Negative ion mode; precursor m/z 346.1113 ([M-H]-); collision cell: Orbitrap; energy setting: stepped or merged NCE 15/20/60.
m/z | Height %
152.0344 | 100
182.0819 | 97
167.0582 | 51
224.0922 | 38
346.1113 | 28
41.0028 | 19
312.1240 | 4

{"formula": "C18H21NO4S", "precursor_ion": "C18H20NO4S-", "fragments": "224.0922 C11H14NO4-, 182.0819 C9H12NO3-, 167.0582 C8H9NO3-", "rdbe": "9", "groups": "amide, methoxy, thioether, benzene ring", "smiles": "COc1cc(NC(=O)CSCc2ccccc2)cc(OC)c1OC"}
